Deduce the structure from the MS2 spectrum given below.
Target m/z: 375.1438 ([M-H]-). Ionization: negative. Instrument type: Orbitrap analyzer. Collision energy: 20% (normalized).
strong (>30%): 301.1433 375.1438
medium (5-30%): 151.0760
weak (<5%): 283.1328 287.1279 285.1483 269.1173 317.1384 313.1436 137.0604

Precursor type [M-H]-; M(neutral) = 375.1438 + 1.0073 = 376.1511 Da.
Candidate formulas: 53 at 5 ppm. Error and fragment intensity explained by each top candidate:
C14H25N4O6P -0.3 ppm, 99%
C15H25ClN4O5 -0.7 ppm, 99%
C13H21FN6O6 +1.1 ppm, 99%
C11H23F3N6O3S +1.7 ppm, 99%
C20H24O7 -3.0 ppm, 100%
Candidate C20H24O7 preferred (-3.0 ppm, RDBE 9); candidates such as C14H25N4O6P achieve the same coverage only with more heteroatom kinds.
Assigned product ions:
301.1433 C18H21O4-, loss of C2H2O3
151.0760 C9H11O2-, loss of C11H12O5
Fragmentation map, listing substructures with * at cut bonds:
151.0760 *CC1C(C)=CC(=O)C(O)C1(*)C
Predicted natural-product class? Terpenoids > Triterpenoids > Quassinoids
Reported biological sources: Ailanthus altissima
The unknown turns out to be Ailanthone; its formula is C20H24O7 and its SMILES is C=C1C(O)C2(O)OCC34C(CC5C(C)=CC(=O)C(O)C5(C)C23)OC(=O)CC14.
